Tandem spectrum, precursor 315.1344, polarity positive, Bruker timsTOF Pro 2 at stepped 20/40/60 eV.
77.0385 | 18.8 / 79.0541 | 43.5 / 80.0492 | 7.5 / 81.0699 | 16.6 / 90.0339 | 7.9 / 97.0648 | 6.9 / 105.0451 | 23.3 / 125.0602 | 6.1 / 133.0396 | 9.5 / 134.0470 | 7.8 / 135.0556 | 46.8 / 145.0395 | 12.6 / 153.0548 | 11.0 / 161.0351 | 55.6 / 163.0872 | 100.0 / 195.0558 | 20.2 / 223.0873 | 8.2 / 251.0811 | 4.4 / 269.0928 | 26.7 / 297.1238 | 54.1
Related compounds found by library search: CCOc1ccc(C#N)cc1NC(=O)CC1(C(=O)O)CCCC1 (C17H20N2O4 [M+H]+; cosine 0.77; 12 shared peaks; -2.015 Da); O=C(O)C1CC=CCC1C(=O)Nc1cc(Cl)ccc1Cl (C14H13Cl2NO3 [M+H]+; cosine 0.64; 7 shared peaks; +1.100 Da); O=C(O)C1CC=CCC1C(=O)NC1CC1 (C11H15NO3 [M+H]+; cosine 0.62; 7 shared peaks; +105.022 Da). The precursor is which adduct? [M+H]+. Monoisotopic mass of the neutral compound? 314.1267. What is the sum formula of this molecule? C17H18N2O4. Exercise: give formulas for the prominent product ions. 297.1238 C17H17N2O3+, 163.0872 C9H11N2O+, 161.0351 C8H5N2O2+. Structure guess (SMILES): CCOc1ccc(C#N)cc1NC(=O)C1CC=CCC1C(=O)O.
